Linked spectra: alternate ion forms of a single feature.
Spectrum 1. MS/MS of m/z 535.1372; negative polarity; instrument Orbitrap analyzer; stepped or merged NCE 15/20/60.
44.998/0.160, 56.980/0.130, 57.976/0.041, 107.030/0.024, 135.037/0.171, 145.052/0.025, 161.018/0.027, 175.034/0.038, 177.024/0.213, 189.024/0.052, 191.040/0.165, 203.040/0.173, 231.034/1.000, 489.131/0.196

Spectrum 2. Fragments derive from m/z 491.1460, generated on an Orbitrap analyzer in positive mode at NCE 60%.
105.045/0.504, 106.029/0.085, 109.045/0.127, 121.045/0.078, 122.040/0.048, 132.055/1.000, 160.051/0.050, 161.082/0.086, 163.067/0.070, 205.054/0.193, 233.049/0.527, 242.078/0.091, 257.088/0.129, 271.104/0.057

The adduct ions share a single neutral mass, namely 490.1390 from 535.1372 as [M+HCOO]-, 490.1387 from 491.1460 as [M+H]+.
Chemical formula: C25H20F2N6OS. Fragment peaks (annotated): from the [M+H]+ precursor, 257.088 C15H11F2N2+, 242.078 C15H10F2N+, 233.049 C10H9N4OS+, 205.054 C9H9N4S+, 109.045 C7H6F+. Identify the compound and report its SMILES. Cn1c(SCC(=O)N2N=C(c3ccc(F)cc3)CC2c2ccc(F)cc2)nnc1-c1ccncc1.
